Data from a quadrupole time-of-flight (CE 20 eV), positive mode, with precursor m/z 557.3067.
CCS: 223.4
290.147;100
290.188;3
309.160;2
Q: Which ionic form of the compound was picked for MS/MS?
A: [2M+Na]+
Q: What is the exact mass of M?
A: 267.1583
Q: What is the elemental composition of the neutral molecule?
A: C13H21N3O3
Q: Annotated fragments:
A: 290.147 C13H21N3NaO3+
Q: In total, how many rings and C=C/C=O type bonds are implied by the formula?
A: 5
